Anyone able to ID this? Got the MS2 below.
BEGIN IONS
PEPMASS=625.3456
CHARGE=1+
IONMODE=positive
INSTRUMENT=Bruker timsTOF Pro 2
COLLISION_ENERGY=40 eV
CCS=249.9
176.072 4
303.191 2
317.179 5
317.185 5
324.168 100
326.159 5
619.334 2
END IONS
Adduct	[2M+Na]+
Formula	C17H23N3O2
Smiles	O=C(CC1CCCC1)Nc1ccccc1CN1CCNC1=O
